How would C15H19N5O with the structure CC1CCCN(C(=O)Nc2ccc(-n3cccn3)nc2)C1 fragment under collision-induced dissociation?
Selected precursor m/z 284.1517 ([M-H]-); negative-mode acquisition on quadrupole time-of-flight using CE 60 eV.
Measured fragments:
  m/z (Th)  intensity annotation
--------------------------------
    78.035       16.4     C5H4N-
    89.014       20.2     C5HN2-
    90.023       22.9    C5H2N2-
    91.029       27.2    C5H3N2-
    92.026       55.7
   106.043       17.6
   115.029        9.5
   116.025       55.0    C6H2N3-
   118.017       18.7
   130.042        7.0    C7H4N3-
   134.036       43.2   C6H4N3O-
   144.021       79.8
   156.032        8.2
   156.046        8.2
   158.036      100.0
   185.049       19.3
